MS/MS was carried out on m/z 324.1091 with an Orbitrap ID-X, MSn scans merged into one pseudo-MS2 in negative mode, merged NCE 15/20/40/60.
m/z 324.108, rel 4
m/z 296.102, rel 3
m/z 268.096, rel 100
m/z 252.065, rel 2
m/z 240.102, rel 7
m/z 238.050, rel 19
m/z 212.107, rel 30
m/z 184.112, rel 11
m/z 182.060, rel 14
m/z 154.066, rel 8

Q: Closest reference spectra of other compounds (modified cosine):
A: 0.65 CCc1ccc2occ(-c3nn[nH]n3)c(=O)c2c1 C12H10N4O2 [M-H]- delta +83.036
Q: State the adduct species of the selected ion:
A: [M-H]-
Q: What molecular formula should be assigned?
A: C16H15N5O3
Q: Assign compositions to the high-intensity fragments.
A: 240.102 C15H14NO2-, 238.050 C14H8NO3-, 212.107 C14H14NO-, 184.112 C13H14N-, 182.060 C12H8NO-, 154.066 C11H8N-
Q: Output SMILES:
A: CC1n2c(=O)c(C(=O)c3nn[nH]n3)c(O)c3cccc(c32)C1(C)C
